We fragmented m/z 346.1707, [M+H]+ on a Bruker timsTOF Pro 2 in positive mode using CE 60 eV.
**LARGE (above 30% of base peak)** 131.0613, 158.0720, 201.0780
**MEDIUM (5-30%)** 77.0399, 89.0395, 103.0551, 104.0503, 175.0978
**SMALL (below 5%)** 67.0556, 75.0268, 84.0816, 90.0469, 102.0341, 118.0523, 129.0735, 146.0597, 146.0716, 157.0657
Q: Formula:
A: C17H23N5OS
Q: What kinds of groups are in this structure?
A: urea, thioether, benzene ring
Q: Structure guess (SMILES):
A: CCSC1CCC(NC(=O)NCc2cccc(-n3cncn3)c2)C1
